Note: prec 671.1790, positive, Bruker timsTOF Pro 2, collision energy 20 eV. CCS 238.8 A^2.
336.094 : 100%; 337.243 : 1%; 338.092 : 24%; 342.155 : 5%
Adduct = [2M+H]+
Formula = C16H18ClN3OS
